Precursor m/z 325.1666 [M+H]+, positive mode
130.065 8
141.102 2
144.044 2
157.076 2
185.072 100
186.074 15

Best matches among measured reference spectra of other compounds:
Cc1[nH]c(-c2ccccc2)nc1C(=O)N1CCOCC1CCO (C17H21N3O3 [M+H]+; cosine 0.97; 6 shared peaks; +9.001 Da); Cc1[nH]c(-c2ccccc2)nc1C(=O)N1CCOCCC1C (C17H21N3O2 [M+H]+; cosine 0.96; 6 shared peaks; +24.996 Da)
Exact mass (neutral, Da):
324.1586
What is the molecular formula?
C18H20N4O2
What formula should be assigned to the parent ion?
C18H21N4O2+
Fragment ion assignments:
185.072 C11H9N2O+
Which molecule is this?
2-(5-methyl-2-phenyl-1H-imidazole-4-carbonyl)-octahydropyrrolo[1,2-a]pyrazin-6-one
Q: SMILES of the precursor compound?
Cc1[nH]c(-c2ccccc2)nc1C(=O)N1CCN2C(=O)CCC2C1
MS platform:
Bruker timsTOF Pro 2
CE:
40 eV
CCS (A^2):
174.8
